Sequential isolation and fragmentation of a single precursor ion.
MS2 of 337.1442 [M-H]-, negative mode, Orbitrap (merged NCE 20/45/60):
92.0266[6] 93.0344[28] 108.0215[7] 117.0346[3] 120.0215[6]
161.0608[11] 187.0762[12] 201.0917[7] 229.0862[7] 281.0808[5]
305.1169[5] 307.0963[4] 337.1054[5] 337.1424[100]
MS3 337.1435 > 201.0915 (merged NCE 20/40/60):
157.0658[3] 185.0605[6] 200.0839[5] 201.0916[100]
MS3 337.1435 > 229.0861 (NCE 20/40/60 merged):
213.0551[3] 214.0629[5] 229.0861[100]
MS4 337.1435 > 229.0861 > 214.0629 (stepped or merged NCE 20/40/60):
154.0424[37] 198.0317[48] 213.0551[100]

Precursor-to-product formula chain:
C21H21O4- -(C8H8O2)-> C13H13O2-
C21H21O4- -(C7H8O)-> C14H13O3- -(CH3)-> C13H10O3-
Top-ranked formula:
C21H22O4
Ontology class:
Linear 1,3-diarylpropanoids / Chalcones and dihydrochalcones
Annotated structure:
C=CC(C)(C)c1cc(C=CC(=O)c2ccc(OC)cc2)c(O)cc1O
